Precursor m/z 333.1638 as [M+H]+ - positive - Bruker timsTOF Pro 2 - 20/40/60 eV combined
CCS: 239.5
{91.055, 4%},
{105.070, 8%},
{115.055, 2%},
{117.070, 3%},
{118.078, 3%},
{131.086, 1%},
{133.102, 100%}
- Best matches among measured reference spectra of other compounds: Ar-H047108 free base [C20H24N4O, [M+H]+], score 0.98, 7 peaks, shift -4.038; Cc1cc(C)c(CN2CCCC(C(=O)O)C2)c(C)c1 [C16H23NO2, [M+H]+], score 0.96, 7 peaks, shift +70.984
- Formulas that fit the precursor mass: C12H23F3N2O5 (+1.9 ppm), C18H24N2O2S (+2.0 ppm), C13H19F3N6O (-2.2 ppm), C11H25FN2O8 (-8.9 ppm); 52 CHNOPSFCl formulas within 10 ppm
- MolecularFormula: C18H24N2O2S
- Which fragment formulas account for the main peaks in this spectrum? 133.102 C10H13+, 105.070 C8H9+, 91.055 C7H7+
- Determine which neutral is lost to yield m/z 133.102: C8H12N2O2S
- Groups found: secondary amine, sulfonamide, benzene ring
- What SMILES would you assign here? Cc1cc(C)c(CNCCc2ccc(S(N)(=O)=O)cc2)c(C)c1
